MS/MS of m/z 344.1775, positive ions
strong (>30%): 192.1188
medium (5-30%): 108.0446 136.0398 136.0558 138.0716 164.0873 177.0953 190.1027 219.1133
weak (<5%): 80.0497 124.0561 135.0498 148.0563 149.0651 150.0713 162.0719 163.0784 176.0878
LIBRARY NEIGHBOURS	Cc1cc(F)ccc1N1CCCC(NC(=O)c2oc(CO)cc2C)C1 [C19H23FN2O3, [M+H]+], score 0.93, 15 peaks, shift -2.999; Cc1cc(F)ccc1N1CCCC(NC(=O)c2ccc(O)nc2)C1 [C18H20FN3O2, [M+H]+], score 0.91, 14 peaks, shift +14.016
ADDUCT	[M+H]+
CANDIDATE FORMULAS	C16H23F2N3O3 (-1.5 ppm), C19H22FN3O2 (+1.8 ppm), C22H21N3O (+5.1 ppm), C14H22F5N3O (+5.6 ppm); 44 CHNOPSFCl formulas within 10 ppm
FORMULA	C19H22FN3O2
RDBE	10
GROUPS	amide, aniline nitrogen, benzene ring, pyridine, piperidine, aryl fluoride
SMILES	Cc1cc(F)ccc1N1CCCC(NC(=O)c2ccn(C)c(=O)c2)C1
INSTRUMENT	Bruker timsTOF Pro 2
COLLISION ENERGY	40 eV
CCS	184.9
